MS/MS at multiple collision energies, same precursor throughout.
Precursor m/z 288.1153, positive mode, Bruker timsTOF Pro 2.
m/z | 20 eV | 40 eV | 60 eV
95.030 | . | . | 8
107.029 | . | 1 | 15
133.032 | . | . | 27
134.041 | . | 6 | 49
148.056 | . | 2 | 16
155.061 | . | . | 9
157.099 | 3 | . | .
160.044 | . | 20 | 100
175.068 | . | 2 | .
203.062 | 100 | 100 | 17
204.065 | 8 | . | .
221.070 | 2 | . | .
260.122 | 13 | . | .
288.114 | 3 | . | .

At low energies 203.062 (C11H8FN2O+) dominates the spectrum; 160.044 (C9H5FN2+) does so at high energies.
What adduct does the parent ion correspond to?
[M+H-NH3]+
Write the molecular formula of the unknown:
C15H17FN4O2
Give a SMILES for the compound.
CCN(CC(N)=O)C(=O)c1cc(C)n(-c2ccc(F)cc2)n1
